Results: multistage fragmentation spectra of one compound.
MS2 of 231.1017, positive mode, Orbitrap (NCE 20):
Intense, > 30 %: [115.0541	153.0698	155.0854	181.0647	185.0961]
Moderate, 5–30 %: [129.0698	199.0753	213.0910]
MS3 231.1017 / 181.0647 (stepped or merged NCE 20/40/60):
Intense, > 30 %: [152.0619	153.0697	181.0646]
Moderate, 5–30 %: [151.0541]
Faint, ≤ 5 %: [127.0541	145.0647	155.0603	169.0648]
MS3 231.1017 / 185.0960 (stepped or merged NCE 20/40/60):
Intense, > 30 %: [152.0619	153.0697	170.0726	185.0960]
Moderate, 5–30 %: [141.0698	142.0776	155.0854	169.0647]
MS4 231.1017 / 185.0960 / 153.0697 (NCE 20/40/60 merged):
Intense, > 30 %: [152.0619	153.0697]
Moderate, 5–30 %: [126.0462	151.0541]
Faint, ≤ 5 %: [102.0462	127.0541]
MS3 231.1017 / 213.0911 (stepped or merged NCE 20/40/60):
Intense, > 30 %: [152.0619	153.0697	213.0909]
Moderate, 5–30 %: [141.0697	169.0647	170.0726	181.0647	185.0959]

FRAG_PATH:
C14H15O3+, minus CH6O2 gives C13H9O+
C14H15O3+, minus CH2O2 gives C13H13O+, minus CH4O gives C12H9+
C14H15O3+, minus H2O gives C14H13O2+
{"adduct": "[M+H]+", "formula": "C14H14O3", "class": "Kavalactones", "np_class": "Shikimates and Phenylpropanoids > Styrylpyrones > Kavalactones and derivatives", "smiles": "COC1=CC(=O)OC(C=Cc2ccccc2)C1", "name": "Kawain"}
